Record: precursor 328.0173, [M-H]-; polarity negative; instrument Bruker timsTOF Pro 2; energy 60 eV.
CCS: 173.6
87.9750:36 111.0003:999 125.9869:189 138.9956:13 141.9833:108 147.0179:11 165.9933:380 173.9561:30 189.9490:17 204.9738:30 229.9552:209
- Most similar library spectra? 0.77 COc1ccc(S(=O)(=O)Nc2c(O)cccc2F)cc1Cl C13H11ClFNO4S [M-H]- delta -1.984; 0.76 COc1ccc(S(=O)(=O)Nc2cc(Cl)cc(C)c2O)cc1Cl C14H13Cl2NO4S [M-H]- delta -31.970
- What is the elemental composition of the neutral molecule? C12H12ClN3O4S
- 2D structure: COc1ccc(S(=O)(=O)Nc2noc(C3CC3)n2)cc1Cl
